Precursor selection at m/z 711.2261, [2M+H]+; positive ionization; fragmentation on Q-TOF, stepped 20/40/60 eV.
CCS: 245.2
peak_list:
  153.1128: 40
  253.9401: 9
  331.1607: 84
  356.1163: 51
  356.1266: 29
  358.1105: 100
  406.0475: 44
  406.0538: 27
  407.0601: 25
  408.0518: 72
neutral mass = 355.1088
formula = C19H18ClN3O2
